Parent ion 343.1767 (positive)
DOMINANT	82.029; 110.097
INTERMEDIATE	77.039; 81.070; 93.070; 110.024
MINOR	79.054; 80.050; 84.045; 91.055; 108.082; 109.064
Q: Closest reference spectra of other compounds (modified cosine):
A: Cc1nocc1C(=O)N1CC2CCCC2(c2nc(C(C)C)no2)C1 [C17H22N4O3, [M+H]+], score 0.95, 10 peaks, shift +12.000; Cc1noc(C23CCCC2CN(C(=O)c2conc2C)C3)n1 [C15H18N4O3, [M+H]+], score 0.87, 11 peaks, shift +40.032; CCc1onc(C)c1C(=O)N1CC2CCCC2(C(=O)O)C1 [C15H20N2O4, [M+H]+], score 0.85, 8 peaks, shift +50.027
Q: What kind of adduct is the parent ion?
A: [M+H]+
Q: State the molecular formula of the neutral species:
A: C18H22N4O3
Q: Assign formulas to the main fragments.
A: 110.097 C7H12N+, 110.024 C5H4NO2+, 93.070 C7H9+, 82.029 C4H4NO+, 81.070 C6H9+
Q: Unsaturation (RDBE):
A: 10
Q: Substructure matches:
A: amide, pyrrolidine
Q: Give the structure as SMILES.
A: c1(C(=O)N2CC3CCCC3(c3nc(CC4CC4)no3)C2)conc1C
Q: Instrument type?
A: Bruker timsTOF Pro 2
Q: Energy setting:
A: 60 eV
Q: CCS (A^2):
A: 178.5
